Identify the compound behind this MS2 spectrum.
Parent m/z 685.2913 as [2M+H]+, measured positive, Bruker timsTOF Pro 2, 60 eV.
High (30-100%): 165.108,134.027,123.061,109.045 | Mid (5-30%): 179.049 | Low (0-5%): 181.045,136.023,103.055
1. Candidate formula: C16H23FN2O3S
2. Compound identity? 2-(1,1-dioxo-1lambda6,2-thiazolidin-2-yl)-N-[1-(4-fluorophenyl)-2,2-dimethylpropyl]acetamide
3. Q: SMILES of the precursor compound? CC(C)(C)C(NC(=O)CN1CCCS1(=O)=O)c1ccc(F)cc1
